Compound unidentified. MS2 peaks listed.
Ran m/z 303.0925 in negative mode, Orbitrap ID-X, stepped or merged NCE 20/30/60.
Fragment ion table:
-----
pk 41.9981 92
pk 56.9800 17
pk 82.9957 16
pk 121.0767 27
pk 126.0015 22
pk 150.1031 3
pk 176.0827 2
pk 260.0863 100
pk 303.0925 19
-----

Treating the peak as [M-H]- leaves a neutral of 303.0925 + 1.0073 = 304.0998 Da.
How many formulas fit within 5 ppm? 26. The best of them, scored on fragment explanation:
C14H16N4O2S +1.2 ppm, 100%
C11H17FN4O3S -2.5 ppm, 100%
C13H18ClFN2O3 +2.6 ppm, 79%
C12H18FN2O4P +3.1 ppm, 79%
C11H14F2N4O4 +4.8 ppm, 88%
Tied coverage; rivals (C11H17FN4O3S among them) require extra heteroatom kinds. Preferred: C14H16N4O2S, +1.2 ppm, RDBE 9.
Here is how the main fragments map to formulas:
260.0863 C13H14N3OS-, loss of isocyanic acid (CHNO)
126.0015 C5H4NOS-, loss of C9H11N3O
121.0767 C7H9N2-, loss of C7H6N2O2S
82.9957 C4H3S-, loss of C10H12N4O2
41.9981 CNO-, loss of C13H15N3OS; cyanate
Candidate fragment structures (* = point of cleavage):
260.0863 *c1ccc(C(=O)N2CCC(c3ncc[nH]3)CC2)s1
126.0015 *c1ccc(C(N)=O)s1
82.9957 *c1ccc(*)s1
Final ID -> c1(C(N)=O)ccc(C(=O)N2CCC(c3ncc[nH]3)CC2)s1 | C14H16N4O2S
